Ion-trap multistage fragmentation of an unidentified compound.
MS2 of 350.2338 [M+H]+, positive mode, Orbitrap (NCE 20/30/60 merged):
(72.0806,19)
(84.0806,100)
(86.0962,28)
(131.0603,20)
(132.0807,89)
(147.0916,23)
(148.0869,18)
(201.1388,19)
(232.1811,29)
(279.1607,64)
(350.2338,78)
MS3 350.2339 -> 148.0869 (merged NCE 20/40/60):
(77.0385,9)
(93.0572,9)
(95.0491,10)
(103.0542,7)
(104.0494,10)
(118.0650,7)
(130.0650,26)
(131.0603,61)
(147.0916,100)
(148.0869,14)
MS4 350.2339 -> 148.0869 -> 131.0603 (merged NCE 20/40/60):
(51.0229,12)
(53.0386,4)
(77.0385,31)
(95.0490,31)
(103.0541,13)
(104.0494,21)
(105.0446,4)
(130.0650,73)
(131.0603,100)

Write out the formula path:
C21H28N5+ -(C13H18N2)-> C8H10N3+ -(H3N)-> C8H7N2+
- Molecular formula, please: C21H27N5
- SMILES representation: NCCCCN(Cc1nc2ccccc2[nH]1)C1CCCc2cccnc21
